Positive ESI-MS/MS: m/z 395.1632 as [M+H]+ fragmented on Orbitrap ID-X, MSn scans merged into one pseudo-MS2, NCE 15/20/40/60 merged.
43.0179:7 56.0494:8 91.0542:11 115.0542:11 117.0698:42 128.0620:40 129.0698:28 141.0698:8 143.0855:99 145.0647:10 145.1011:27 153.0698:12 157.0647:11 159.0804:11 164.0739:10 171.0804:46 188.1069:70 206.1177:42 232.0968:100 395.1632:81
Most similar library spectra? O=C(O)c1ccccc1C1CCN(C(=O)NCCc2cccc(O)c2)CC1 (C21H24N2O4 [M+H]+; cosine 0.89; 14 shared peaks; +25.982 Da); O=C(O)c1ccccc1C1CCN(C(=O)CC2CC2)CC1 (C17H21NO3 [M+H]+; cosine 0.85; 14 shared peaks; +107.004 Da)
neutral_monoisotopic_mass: 394.1562
Which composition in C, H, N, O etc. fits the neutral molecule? C19H26N2O5S
Diagnostic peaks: 91.0542 = benzyl/tropylium
Total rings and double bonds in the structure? 8
Structure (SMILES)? O=C(O)c1ccccc1C1CCN(C(=O)NCC2CCCCS2(=O)=O)CC1
